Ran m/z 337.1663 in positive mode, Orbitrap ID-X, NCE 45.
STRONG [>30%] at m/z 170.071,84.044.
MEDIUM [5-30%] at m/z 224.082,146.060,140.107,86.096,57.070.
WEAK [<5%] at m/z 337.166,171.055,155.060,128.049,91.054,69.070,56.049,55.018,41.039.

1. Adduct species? [M+H]+
2. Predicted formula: C19H20N4O2
3. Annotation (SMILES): CC(C)CN1CC(c2nc(-c3nccc4ccccc34)no2)CC1=O
